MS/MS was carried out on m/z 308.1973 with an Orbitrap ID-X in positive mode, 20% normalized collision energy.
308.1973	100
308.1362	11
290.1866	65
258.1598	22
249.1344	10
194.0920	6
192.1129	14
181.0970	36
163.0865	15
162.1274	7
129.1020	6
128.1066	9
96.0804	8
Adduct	[M+H]+
Formula	C16H25N3O3
Neutral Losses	H2O (water) to 290.1866
Smiles	COCC1(O)CCN(C(=O)c2ccn(C3CCCC3)n2)CC1
